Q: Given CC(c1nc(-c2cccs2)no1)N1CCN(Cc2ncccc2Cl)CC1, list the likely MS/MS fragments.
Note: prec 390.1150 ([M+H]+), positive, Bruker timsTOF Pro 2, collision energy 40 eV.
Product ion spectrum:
(72.0807, 2) [C4H10N+]|(97.0762, 11) [C5H9N2+]|(111.0921, 8) [C6H11N2+]|(112.0998, 100) [C6H12N2+]|(125.1076, 6) [C7H13N2+]|(126.0110, 2) [C6H5ClN+]|(152.0265, 3) [C8H7ClN+]|(167.0376, 3) [C8H8ClN2+]|(169.0531, 8) [C8H10ClN2+]|(181.0529, 2) [C9H10ClN2+]|(195.0690, 4) [C10H12ClN2+]|(209.0722, 7)|(238.1111, 37) [C12H17ClN3+]
